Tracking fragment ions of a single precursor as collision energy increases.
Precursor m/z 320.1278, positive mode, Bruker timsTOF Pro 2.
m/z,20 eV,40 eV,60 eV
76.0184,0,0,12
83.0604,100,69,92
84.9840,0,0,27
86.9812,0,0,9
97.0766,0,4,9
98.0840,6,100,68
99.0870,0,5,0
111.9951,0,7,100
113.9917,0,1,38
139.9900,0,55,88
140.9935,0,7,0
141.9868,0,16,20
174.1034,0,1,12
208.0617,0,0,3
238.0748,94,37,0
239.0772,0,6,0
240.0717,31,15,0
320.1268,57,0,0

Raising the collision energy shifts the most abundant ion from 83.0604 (C4H7N2+) to 111.9951 (C5H3ClN+).
adduct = [M+H]+
fragments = 238.0748 C11H13ClN3O+, 174.1034 C10H12N3+, 139.9900 C6H3ClNO+, 111.9951 C5H3ClN+, 98.0840 C5H10N2+, 83.0604 C4H7N2+, 76.0184 C5H2N+
formula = C15H18ClN5O
smiles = CN1CCN(C(=O)c2ccncc2Cl)CC1c1nccn1C
